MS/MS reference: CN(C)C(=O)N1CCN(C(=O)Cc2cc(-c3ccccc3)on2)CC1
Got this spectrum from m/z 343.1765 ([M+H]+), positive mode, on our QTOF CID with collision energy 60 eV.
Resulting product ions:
72.045[89] 77.039[65] 91.055[29] 103.055[52] 105.034[100]
113.072[25] 115.055[24] 127.055[14] 128.062[11] 129.070[12]
130.066[30]
